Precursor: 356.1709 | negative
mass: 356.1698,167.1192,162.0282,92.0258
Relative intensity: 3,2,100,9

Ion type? [M-H]-
Neutral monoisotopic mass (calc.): 357.1776
So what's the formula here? C16H22F3N5O
What's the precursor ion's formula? C16H21F3N5O-
Which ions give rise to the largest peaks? 162.0282 C5H3F3N3-, 92.0258 C4H2N3-
Present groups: amide, secondary amine, piperidine, pyrimidine, trifluoromethyl
Output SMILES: O=C(NCCNc1nccc(C(F)(F)F)n1)C1CC1C1CCNCC1
Which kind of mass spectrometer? Bruker timsTOF Pro 2
Energy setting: 40 eV
Collision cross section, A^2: 184.4
